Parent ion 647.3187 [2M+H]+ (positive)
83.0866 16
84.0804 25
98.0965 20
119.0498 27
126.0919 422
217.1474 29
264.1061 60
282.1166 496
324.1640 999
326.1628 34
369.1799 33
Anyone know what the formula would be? C17H25NO3S
Identify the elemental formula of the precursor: C34H51N2O6S2+
Label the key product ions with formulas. 324.1640 C17H26NO3S+, 282.1166 C14H20NO3S+, 264.1061 C14H18NO2S+, 126.0919 C7H12NO+
Compound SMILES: CC(C)S(=O)(=O)c1ccc(CC(=O)N2CCC(C)(C)C2)cc1
Which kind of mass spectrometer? Bruker timsTOF Pro 2
Energy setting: 60 eV
Collision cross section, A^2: 248.6
